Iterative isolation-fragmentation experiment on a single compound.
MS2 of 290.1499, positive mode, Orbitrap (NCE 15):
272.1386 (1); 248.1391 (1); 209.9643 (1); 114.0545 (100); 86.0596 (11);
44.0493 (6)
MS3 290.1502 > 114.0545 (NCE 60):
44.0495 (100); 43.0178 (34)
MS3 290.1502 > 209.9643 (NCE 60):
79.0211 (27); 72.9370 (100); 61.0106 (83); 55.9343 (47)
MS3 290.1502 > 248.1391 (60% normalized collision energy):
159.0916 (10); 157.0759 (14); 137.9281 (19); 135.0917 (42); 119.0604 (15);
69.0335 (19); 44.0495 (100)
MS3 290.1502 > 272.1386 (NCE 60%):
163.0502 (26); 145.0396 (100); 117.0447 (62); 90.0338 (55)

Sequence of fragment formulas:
C15H20N3O3+ -(C10H12N2O)-> C5H8NO2+
C15H20N3O3+ -(C2H2O)-> C13H18N3O2+
C15H20N3O3+ -(H2O)-> C15H18N3O2+
1. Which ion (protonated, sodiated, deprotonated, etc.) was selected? [M+H]+
2. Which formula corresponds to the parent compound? C15H19N3O3
3. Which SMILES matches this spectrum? CC(=O)N(C)CC(=O)N1c2ccccc2NC(=O)CC1C
